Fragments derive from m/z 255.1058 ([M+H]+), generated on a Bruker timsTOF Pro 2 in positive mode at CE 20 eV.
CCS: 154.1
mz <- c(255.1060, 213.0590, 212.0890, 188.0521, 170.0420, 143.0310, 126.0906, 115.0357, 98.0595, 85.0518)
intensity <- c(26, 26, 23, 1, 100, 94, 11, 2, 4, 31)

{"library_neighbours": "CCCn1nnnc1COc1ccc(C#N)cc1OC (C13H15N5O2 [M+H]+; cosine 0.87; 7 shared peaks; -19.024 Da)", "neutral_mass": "254.0979", "formula": "C11H12F2N4O", "neutral_losses": "C3H6 (propene) to 213.0590", "smiles": "CCCn1nnnc1COc1cc(F)ccc1F"}
